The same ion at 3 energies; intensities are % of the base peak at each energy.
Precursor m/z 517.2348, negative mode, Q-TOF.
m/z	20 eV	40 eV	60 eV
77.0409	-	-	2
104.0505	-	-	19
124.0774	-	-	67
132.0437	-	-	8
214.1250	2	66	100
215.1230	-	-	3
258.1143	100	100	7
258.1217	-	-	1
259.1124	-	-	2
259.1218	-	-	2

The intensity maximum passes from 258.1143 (C15H16NO3-) at low energy to 214.1250 (C14H16NO-) at high energy.
1. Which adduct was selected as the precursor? [2M-H]-
2. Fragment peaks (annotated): 258.1143 C15H16NO3-, 214.1250 C14H16NO-, 124.0774 C7H10NO-, 104.0505 C7H6N-
3. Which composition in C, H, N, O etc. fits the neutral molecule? C15H17NO3
4. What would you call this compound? 3-[({[1,1'-bi(cyclopropane)]-2-yl}formamido)methyl]benzoic acid
5. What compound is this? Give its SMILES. O=C(O)c1cccc(CNC(=O)C2CC2C2CC2)c1
